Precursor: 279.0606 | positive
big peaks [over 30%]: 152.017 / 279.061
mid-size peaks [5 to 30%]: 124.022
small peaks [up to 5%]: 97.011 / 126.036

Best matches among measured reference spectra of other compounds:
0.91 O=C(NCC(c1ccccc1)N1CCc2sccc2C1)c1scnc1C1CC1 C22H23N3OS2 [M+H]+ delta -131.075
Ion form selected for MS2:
[M+H]+
Formula:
C13H11FN2O2S
Major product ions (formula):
124.022 C6H6NS+
Enter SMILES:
O=C(Nc1ccc(O)cc1F)c1scnc1C1CC1
Instrument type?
Bruker timsTOF Pro 2
Which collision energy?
20 eV
Collision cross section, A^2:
166.0
